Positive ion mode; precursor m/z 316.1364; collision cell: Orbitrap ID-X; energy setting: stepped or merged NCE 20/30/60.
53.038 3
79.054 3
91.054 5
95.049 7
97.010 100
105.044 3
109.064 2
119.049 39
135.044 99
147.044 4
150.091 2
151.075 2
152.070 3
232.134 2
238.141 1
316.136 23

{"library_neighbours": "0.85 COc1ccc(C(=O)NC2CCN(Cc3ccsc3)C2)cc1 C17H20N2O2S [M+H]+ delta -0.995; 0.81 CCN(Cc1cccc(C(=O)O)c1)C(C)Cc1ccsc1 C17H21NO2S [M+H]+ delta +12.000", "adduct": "[M+H]+", "formula": "C18H21NO2S", "fragments": "119.049 C8H7O+; 97.010 C5H5S+; 95.049 C6H7O+; 91.054 C7H7+; 79.054 C6H7+; 53.038 C4H5+", "rdbe": "9", "smiles": "Cc1ccccc1C(=O)N(Cc1cccs1)C1CCOCC1"}
